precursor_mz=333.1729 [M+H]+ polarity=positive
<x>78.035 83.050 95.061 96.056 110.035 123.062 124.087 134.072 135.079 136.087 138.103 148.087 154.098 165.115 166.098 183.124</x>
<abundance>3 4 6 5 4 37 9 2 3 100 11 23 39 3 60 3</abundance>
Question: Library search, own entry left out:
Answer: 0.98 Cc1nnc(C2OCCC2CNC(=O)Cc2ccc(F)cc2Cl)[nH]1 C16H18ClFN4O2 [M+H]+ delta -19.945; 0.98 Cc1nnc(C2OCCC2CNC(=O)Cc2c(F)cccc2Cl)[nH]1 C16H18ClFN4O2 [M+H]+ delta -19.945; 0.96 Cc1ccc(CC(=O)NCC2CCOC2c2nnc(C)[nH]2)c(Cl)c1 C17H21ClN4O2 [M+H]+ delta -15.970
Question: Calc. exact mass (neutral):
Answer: 332.1649
Question: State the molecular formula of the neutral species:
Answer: C17H21FN4O2
Question: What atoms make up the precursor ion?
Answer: C17H22FN4O2+
Question: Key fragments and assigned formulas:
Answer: 148.087 C8H10N3+, 138.103 C7H12N3+, 136.087 C7H10N3+, 124.087 C6H10N3+, 123.062 C8H8F+
Question: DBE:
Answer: 9
Question: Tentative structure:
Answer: Cc1ccc(F)c(CC(=O)NCC2CCOC2c2nnc(C)[nH]2)c1
Question: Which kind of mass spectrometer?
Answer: Bruker timsTOF Pro 2
Question: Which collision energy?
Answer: 40 eV
Question: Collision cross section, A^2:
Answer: 177.8
